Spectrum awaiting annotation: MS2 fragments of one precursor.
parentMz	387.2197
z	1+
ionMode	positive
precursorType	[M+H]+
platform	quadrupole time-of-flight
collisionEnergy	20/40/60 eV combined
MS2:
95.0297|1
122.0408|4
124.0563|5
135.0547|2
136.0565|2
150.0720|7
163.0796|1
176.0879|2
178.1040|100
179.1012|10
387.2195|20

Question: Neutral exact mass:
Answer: 386.2118
Question: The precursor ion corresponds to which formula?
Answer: C21H28FN4O2+
Question: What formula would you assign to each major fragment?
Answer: 178.1040 C11H13FN+, 150.0720 C9H9FN+, 124.0563 C7H7FN+, 122.0408 C7H5FN+
Question: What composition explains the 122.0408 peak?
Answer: C7H5FN+
Question: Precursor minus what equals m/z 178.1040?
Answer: C10H15N3O2
Question: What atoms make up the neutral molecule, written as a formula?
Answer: C21H27FN4O2
Question: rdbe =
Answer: 10
Question: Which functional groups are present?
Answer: amide; aniline nitrogen; benzene ring; piperidine; pyrazole; aryl fluoride
Question: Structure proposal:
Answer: CC1Cc2c(C(=O)N(C)C3CCN(c4cccc(F)c4)CC3)n[nH]c2C(C)O1
